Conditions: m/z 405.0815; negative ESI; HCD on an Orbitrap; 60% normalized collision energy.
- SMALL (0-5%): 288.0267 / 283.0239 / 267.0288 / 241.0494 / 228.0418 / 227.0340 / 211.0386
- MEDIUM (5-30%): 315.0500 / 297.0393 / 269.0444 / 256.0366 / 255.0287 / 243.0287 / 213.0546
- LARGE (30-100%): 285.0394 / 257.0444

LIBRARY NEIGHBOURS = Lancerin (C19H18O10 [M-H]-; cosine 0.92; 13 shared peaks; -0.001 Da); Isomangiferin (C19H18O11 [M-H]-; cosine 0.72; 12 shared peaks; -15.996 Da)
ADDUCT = [M-H]-
CANDIDATE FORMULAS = C16H10N10O4 (+0.3 ppm), C22H16FN2O3P (+1.3 ppm), C8H19F5N6O3S2 (+1.9 ppm), C14H25Cl2FN2O4S (-2.1 ppm), C19H18O10 (-3.0 ppm); 117 CHNOPSFCl formulas within 5 ppm
FORMULA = C19H18O10
FRAGMENTS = 285.0394 C15H9O6-, 257.0444 C14H9O5-, 256.0366 C14H8O5-, 255.0287 C14H7O5-, 213.0546 C13H9O3-
NP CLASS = Shikimates and Phenylpropanoids / Xanthones / Plant xanthones
NAME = Neolancerin
SMILES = o1c2ccc(O)cc2c(=O)c2c(O)c(C3OC(CO)C(O)C(O)C3O)c(O)cc12
MAIN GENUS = Hypericum
